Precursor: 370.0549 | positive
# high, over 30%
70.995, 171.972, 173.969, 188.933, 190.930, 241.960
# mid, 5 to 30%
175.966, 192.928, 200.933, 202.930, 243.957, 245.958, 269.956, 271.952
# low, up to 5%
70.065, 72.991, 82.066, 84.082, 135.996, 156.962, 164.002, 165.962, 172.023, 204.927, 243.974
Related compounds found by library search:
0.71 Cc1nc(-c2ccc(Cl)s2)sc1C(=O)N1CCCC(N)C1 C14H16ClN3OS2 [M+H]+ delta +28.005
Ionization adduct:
[M+H]+
Identify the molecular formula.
C16H17Cl2N3OS
Connectivity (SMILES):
Cc1nc(-c2cc(Cl)ccc2Cl)sc1C(=O)N1CCC(CN)C1
Instrument:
Bruker timsTOF Pro 2
Which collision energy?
60 eV
CCS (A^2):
192.9
